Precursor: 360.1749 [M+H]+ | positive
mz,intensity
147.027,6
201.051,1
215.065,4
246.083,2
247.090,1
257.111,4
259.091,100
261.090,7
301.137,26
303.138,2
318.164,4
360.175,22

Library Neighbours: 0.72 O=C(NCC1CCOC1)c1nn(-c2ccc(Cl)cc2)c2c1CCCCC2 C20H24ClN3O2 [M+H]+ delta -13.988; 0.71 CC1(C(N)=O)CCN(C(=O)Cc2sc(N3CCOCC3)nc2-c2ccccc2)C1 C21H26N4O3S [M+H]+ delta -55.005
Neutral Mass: 359.1667
Candidate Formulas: C11H27ClFN7OS (+1.6 ppm), C19H25N3O2S (+2.4 ppm), C14H25F4N3OS (+6.1 ppm), C16H26F5NS (-8.3 ppm); 64 CHNOPSFCl formulas within 10 ppm
Formula: C19H25N3O2S
Rdbe: 9
Groups: amide, benzene ring, morpholine, thiazole
Smiles: CC(=O)NC(C)CCc1ccc(-c2csc(N3CCOCC3)n2)cc1
Instrument: Bruker timsTOF Pro 2
Collision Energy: 40 eV
Ccs: 182.4
